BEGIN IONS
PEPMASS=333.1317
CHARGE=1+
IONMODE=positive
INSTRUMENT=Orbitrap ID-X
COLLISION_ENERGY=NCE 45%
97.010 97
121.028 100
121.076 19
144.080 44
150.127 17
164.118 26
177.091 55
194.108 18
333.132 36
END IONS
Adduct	[M+Na]+
Neutral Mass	310.1430
Fragments	144.080 C10H10N+
Formula	C17H18N4O2
Groups	amide; benzene ring; indole
Smiles	c1(=O)cccnn1CCNC(=O)Cc1cn(C)c2ccccc12
